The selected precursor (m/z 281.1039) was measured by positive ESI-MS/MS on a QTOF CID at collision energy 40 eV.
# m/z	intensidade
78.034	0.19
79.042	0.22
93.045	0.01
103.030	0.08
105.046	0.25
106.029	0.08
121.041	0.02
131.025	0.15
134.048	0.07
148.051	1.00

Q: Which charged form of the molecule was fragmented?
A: [M+H]+
Q: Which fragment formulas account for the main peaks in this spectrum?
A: 105.046 C6H5N2+; 79.042 C5H5N+; 78.034 C5H4N+
Q: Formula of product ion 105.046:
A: C6H5N2+
Q: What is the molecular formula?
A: C15H12N4O2
Q: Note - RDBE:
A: 12
Q: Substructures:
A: amide; benzene ring; pyridine
Q: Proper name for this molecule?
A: N-[4-(4-methylphenyl)-1,2,5-oxadiazol-3-yl]pyridine-3-carboxamide
Q: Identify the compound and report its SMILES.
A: n1cccc(C(=O)Nc2nonc2-c2ccc(C)cc2)c1
